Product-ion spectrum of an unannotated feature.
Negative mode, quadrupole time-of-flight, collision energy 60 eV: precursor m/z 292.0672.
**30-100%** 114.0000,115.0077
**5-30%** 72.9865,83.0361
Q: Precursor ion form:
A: [M-H]-
Q: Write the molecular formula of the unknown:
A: C12H12FN5OS
Q: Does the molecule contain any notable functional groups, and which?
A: lactam; thioether; benzene ring; aryl fluoride
Q: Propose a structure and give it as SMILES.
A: Nc1nnc(SC2CCN(c3ccccc3F)C2=O)[nH]1
Q: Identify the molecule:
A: 3-[(5-amino-4H-1,2,4-triazol-3-yl)sulfanyl]-1-(2-fluorophenyl)pyrrolidin-2-one
